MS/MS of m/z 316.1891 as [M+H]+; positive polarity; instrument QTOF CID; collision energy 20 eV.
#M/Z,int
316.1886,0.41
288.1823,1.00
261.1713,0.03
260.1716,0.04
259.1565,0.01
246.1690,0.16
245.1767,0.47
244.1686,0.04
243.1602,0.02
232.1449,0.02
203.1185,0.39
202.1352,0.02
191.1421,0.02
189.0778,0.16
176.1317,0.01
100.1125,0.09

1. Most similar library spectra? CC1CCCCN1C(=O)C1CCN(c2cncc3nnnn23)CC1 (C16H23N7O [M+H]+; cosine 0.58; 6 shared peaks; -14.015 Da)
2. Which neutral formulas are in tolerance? C15H21N7O (+3.4 ppm), C17H27F2NS (-4.5 ppm), C11H27ClFN5O2 (-6.1 ppm), C12H25N7OS (-7.3 ppm), C16H26FNO4 (-8.8 ppm); 21 CHNOPSFCl formulas within 10 ppm
3. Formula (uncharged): C15H21N7O
4. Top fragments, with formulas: 203.1185 C12H15N2O+, 100.1125 C6H14N+
5. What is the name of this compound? 6-(4-methylpiperidin-1-yl)-N-[2-(2H-1,2,3,4-tetrazol-2-yl)ethyl]pyridine-3-carboxamide
6. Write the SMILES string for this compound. CC1CCN(c2ccc(C(=O)NCCn3ncnn3)cn2)CC1
